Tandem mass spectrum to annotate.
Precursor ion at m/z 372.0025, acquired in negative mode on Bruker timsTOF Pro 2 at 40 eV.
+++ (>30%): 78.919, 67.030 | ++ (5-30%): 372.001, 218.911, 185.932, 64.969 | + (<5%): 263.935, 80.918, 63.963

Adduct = [M-H]-
Formula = C13H16BrN3O3S
Smiles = O(C)c1ccc(Br)cc1S(=O)(=O)NCCCn1ccnc1
Name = 5-bromo-N-[3-(1H-imidazol-1-yl)propyl]-2-methoxybenzene-1-sulfonamide
